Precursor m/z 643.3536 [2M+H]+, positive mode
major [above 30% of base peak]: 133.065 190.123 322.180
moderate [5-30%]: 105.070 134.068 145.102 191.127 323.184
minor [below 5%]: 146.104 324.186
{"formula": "C21H23NO2", "fragments": "322.180 C21H24NO2+, 190.123 C12H16NO+, 145.102 C11H13+, 133.065 C9H9O+, 105.070 C8H9+", "rdbe": "11", "smiles": "O=C(Cc1ccc2c(c1)CCCC2)NC1CCOc2ccccc21", "instrument": "Bruker timsTOF Pro 2", "collision_energy": "20/40/60 eV combined", "ccs": "267.6"}
